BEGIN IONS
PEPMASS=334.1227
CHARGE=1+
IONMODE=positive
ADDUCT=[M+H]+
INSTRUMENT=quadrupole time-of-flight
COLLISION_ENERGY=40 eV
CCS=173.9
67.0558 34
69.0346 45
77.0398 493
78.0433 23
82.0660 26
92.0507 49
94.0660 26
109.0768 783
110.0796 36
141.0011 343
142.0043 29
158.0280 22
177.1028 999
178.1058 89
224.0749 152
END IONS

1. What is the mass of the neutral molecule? 333.1147
2. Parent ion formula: C16H20N3O3S+
3. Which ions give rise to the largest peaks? 224.0749 C11H14NO2S+, 177.1028 C10H13N2O+, 141.0011 C6H5O2S+, 109.0768 C6H9N2+, 77.0398 C6H5+, 67.0558 C5H7+
4. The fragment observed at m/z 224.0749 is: C11H14NO2S+
5. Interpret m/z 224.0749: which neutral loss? C5H6N2O
6. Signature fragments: 77.0398 = phenyl
7. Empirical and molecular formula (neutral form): C16H19N3O3S
8. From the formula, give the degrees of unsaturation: 9
9. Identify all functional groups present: sulfonamide; benzene ring
10. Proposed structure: O=S(=O)(NC1(c2noc(C3CC3)n2)CCCC1)c1ccccc1
